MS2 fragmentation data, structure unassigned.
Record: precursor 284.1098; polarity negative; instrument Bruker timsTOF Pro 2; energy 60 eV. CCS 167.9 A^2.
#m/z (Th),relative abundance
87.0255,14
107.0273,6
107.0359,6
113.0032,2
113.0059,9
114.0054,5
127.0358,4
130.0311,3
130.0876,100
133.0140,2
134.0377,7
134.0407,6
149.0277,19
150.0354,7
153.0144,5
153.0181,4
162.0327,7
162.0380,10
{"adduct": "[M-H]-", "neutral_mass": "285.1176", "precursor_ion": "C14H16F2NO3-", "formula": "C14H17F2NO3", "groups": "carboxylic acid; amide; benzene ring; aryl fluoride", "smiles": "CCC(C)C(NC(=O)Cc1ccc(F)cc1F)C(=O)O", "name": "(2S,3S)-2-[2-(2,4-difluorophenyl)acetamido]-3-methylpentanoic acid"}
